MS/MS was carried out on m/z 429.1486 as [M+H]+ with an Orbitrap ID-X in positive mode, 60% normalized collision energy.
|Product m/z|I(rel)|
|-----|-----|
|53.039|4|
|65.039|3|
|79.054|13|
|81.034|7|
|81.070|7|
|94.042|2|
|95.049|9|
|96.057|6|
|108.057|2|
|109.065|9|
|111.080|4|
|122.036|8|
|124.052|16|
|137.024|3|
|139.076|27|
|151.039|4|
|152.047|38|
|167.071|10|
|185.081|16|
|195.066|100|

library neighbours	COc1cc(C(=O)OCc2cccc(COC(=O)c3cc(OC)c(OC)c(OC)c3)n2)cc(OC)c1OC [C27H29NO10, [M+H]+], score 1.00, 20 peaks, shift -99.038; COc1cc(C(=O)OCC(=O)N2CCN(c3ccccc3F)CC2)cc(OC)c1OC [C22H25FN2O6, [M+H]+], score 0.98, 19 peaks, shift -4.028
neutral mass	428.1406
candidate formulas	C22H24N2O5S (+1.7 ppm), C21H26ClFO6 (+2.6 ppm), C10H24F3N6O7P (+4.0 ppm); 110 CHNOPSFCl formulas within 5 ppm
formula	C22H24N2O5S
fragments	195.066 C10H11O4+; 167.071 C9H11O3+; 152.047 C8H8O3+; 139.076 C8H11O2+; 124.052 C7H8O2+; 122.036 C7H6O2+; 109.065 C7H9O+; 79.054 C6H7+
smiles	COCCN(C(=O)c1cc(OC)c(OC)c(OC)c1)c1nc(-c2ccccc2)cs1
name	Eact
